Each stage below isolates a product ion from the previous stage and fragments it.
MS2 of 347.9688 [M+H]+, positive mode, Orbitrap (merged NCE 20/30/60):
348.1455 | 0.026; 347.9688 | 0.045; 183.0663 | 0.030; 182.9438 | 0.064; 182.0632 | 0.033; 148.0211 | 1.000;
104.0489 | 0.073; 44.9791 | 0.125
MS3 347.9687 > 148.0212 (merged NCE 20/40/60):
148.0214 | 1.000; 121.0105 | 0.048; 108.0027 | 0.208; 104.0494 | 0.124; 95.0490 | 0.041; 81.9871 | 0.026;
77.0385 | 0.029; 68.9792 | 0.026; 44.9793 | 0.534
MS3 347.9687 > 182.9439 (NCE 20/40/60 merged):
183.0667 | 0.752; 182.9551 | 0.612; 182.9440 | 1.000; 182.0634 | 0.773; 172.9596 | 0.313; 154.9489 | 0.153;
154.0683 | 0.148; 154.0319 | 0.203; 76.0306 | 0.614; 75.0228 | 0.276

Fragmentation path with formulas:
C15H11BrNO2S+ -(C7H5BrO2)-> C8H6NS+
C15H11BrNO2S+ -(C8H7NOS)-> C7H4BrO+
- Which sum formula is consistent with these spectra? C15H10BrNO2S
- What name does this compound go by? benzo[d]thiazol-2-ylmethyl 3-bromobenzoate
- Inferred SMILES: O=C(OCc1nc2ccccc2s1)c1cccc(Br)c1
